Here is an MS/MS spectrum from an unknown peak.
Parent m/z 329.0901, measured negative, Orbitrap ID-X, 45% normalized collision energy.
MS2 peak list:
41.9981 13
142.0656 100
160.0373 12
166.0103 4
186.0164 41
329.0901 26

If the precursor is [M-H]-, then M = 329.0901 + 1.0073 = 330.0974 Da.
Taking C18H13F3N2O from the 35 candidates at 5 ppm (-1.9 ppm error, RDBE 12).
Top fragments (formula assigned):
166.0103 C8H2F2NO-, loss of C10H10FN
160.0373 C7H5F3N-, loss of C11H7NO
142.0656 C10H8N-, loss of C8H4F3NO
41.9981 CNO-, loss of C17H12F3N; cyanate
Structural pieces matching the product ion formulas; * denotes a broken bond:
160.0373 *Nc1ccc(C(F)(F)F)cc1
142.0656 *c1cc2ccccc2nc1C
Conclusion: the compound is Cc1nc2ccccc2cc1C(=O)Nc1ccc(C(F)(F)F)cc1, formula C18H13F3N2O.
